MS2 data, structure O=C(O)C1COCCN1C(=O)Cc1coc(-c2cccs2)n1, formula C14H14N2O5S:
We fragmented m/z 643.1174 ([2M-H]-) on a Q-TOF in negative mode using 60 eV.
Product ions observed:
strong (>30%): 130.0517 [C5H8NO3-] 164.0184 [C8H6NOS-] 208.0076
Collision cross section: 240.0
